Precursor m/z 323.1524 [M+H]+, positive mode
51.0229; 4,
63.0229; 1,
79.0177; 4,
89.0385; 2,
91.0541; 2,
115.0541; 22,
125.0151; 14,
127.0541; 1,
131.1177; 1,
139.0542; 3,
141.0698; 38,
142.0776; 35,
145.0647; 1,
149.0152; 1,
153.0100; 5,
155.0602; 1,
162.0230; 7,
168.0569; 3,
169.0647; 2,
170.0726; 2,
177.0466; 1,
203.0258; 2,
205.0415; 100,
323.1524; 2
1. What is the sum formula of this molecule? C17H23ClN2O2
2. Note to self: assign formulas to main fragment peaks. 205.0415 C12H10ClO+, 142.0776 C11H10+, 141.0698 C11H9+
3. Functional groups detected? alcohol, secondary amine, benzene ring, furan, aryl chloride
4. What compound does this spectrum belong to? 1-{[2-({[5-(3-chloro-2-methylphenyl)furan-2-yl]methyl}amino)ethyl]amino}propan-2-ol
5. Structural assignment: Cc1c(Cl)cccc1-c1ccc(CNCCNCC(C)O)o1
6. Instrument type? Orbitrap ID-X, MSn scans merged into one pseudo-MS2
7. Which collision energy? merged NCE 15/20/40/60
